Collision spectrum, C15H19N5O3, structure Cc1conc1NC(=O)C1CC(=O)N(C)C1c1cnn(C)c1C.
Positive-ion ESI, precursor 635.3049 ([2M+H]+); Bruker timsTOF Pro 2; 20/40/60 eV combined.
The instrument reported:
98.060 (13, C5H8NO+), 124.038 (13, C6H6NO2+), 192.111 (16, C10H14N3O+), 220.109 (84, C11H14N3O2+), 222.087 (100, C10H12N3O3+)
CCS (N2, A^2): 254.1
